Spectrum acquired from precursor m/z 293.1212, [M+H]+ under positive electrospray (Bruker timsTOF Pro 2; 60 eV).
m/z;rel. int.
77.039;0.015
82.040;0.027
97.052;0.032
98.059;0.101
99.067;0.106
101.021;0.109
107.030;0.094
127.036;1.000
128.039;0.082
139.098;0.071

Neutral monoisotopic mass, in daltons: 292.1136. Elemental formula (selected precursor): C14H15F2N4O+. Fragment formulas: 139.098 C6H11N4+, 127.036 C7H5F2+, 99.067 C3H7N4+. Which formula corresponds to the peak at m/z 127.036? C7H5F2+. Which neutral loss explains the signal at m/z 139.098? C8H4F2O. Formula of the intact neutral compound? C14H14F2N4O. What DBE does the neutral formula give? 9. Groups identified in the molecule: amide; benzene ring; aryl fluoride. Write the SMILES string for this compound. Cc1nnc(NC(=O)Cc2ccc(F)cc2F)n1C1CC1.
